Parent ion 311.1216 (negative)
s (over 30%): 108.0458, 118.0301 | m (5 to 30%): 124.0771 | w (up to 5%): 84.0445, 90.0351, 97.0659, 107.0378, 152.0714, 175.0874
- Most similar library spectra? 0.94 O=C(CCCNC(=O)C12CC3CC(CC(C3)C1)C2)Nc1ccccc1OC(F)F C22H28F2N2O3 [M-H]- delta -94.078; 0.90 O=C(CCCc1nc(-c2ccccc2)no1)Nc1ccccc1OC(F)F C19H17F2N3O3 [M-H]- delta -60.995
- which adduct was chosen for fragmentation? [M-H]-
- Candidate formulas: C15H18F2N2O3 (+1.0 ppm), C18H20N2OS (-2.4 ppm), C11H25N2O4PS (+5.2 ppm), C14H26Cl2O3 (+9.5 ppm), C11H14F2N8O (+9.7 ppm); 40 CHNOPSFCl formulas within 10 ppm
- Which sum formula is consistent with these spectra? C15H18F2N2O3
- Which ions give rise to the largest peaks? 124.0771 C7H10NO-; 118.0301 C7H4NO-; 108.0458 C6H6NO-
- Neutral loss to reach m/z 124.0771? C8H7F2NO2
- Any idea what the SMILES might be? O=C(CCCNC(=O)C1CC1)Nc1ccccc1OC(F)F
- MS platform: Bruker timsTOF Pro 2
- Collision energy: 40 eV
- CCS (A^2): 170.7
